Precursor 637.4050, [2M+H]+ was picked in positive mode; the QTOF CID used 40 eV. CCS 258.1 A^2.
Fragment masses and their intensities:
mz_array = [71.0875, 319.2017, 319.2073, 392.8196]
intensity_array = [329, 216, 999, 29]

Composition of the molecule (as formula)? C15H30N2O3S. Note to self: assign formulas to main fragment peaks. 71.0875 C5H11+. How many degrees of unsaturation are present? 2. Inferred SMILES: CCC(C)(C)C1CCC(NS(=O)(=O)N2CCOCC2)CC1.
